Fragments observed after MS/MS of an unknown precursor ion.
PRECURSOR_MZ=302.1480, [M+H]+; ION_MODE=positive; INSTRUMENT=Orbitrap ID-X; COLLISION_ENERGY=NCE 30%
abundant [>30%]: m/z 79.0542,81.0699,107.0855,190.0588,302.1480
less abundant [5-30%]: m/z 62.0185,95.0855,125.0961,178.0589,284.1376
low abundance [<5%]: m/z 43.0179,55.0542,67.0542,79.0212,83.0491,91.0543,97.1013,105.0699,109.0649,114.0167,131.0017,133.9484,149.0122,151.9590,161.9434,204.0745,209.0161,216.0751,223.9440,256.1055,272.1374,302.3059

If [M+H]+ is correct, the neutral compound is 302.1480 - 1.0073 = 301.1407 Da.
Formula: C14H18F3N3O, +1.7 ppm, RDBE 6 (one of 15 candidates at 5 ppm).
Working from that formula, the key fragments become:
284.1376 C14H17F3N3+, loss of water (H2O)
272.1374 C13H17F3N3+, loss of formaldehyde (CH2O)
190.0588 C7H7F3N3+, loss of C7H12O
178.0589 C6H7F3N3+, loss of C8H12O
125.0961 C8H13O+, loss of C6H6F3N3
107.0855 C8H11+, loss of C6H8F3N3O
95.0855 C7H11+, loss of C7H8F3N3O
81.0699 C6H9+, loss of C8H10F3N3O
79.0542 C6H7+, loss of C8H12F3N3O
Pieces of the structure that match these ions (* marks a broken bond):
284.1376 *CCC1(CC*)CCCN1c1nc(C)cc(C(F)(F)F)n1
190.0588 *CN(*)c1nc(C)cc(C(F)(F)F)n1
178.0589 *N(*)c1nc(C)cc(C(F)(F)F)n1
125.0961 *CCCC1(*)CCOCC1
Candidate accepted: Cc1cc(C(F)(F)F)nc(N2CCCC23CCOCC3)n1, C14H18F3N3O.
